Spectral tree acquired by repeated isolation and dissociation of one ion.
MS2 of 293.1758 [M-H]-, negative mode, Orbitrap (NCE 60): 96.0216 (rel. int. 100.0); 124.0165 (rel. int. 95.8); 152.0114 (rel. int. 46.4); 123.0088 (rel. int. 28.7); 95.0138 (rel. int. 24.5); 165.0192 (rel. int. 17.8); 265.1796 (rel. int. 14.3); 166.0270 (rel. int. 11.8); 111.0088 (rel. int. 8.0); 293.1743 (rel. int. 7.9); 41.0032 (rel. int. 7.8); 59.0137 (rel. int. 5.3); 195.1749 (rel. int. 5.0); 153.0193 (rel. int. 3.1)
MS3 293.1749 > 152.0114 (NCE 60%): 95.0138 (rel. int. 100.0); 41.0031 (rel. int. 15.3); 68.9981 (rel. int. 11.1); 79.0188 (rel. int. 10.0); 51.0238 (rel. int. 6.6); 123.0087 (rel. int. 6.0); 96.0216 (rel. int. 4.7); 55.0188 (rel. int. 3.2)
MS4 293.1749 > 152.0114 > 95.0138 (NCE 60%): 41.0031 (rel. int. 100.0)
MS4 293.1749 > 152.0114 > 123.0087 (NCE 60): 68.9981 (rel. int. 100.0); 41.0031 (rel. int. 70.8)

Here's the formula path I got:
C17H25O4- -(C10H21)-> C7H4O4- -(C2HO2)-> C5H3O2-
C17H25O4- -(C10H21)-> C7H4O4- -(CHO)-> C6H3O3-
Question: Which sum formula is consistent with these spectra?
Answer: C17H26O4
Question: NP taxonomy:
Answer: Polyketides / Aromatic polyketides
Question: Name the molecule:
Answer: Embelin
Question: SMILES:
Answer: C(CCCC)CCCCCCC1=C(O)C(=O)C=C(O)C1=O
